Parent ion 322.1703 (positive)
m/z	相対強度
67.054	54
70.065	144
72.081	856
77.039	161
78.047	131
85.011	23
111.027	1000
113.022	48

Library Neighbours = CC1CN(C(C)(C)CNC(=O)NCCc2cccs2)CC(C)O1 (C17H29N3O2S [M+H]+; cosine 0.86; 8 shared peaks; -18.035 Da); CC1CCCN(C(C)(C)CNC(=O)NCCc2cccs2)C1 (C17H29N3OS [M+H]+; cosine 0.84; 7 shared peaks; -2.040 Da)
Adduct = [M+H]+
Formula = C15H23N5OS
Fragments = 111.027 C6H7S+, 72.081 C4H10N+, 70.065 C4H8N+
Smiles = Cc1ccc(CN(C)C(=O)Nc2cnn(CCN(C)C)c2)s1
Name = 3-{1-[2-(dimethylamino)ethyl]-1H-pyrazol-4-yl}-1-methyl-1-[(5-methylthiophen-2-yl)methyl]urea
Instrument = Bruker timsTOF Pro 2
Collision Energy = 60 eV
Ccs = 182.5
